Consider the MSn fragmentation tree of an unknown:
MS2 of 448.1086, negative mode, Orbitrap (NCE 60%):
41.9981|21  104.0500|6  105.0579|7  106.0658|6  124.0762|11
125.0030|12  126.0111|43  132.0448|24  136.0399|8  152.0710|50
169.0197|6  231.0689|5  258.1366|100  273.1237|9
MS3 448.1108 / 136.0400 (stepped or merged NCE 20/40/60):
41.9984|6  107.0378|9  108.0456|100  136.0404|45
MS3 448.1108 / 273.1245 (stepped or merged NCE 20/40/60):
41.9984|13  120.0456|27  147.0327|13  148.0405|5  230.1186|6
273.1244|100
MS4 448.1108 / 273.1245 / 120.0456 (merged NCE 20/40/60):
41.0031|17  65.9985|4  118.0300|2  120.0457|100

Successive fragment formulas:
C21H23ClN3O4S-, minus C14H17ClN2O2S gives C7H6NO2-
adduct	[M-H]-
formula	C21H24ClN3O4S
smiles	CCC1CC(C(=O)Nc2ccc(C)c(S(=O)(=O)Nc3ccc(Cl)cc3)c2)CC(=O)N1
